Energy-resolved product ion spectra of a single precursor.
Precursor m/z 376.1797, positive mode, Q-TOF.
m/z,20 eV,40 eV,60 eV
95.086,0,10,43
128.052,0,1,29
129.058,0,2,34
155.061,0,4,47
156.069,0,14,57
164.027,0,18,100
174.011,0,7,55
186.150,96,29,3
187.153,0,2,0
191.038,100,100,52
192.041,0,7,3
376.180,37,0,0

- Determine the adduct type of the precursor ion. [M+H]+
- What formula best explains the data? C20H26ClN3O2
- 2D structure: CCN(Cc1c[nH]nc1-c1cccc(Cl)c1)CC1CCC(C(=O)O)CC1
